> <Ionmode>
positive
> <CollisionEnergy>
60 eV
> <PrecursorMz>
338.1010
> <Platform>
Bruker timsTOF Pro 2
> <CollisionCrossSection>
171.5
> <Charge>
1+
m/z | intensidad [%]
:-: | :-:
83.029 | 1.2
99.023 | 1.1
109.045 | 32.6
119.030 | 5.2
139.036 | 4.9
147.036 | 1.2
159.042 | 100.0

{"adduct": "[M+H]+", "formula": "C17H14F3NO3", "fragments": "159.042 C8H6F3+, 139.036 C8H5F2+, 119.030 C8H4F+, 109.045 C7H6F+", "smiles": "O=C(OCc1cccc(C(F)(F)F)c1)c1cc2c([nH]c1=O)CCC2", "name": "[3-(trifluoromethyl)phenyl]methyl 2-oxo-1H,2H,5H,6H,7H-cyclopenta[b]pyridine-3-carboxylate"}
